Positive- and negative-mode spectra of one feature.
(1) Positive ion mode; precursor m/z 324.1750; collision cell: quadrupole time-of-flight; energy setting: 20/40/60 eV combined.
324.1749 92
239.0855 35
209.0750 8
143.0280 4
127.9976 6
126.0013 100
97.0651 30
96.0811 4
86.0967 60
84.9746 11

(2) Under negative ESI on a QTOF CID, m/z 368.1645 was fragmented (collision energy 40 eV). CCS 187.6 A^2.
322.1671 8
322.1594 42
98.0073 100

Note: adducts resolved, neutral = 323.1677 from 324.1750 as [M+H]+; 323.1663 from 368.1645 as [M+HCOO]-.
Formula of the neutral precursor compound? C16H25N3O2S
What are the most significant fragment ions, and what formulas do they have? from the [M+HCOO]- precursor, 322.1594 C16H24N3O2S-, 98.0073 C4H4NS-
Resolved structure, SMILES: Cc1nscc1C(=O)NCC1(N2CCCCC2)CCOCC1
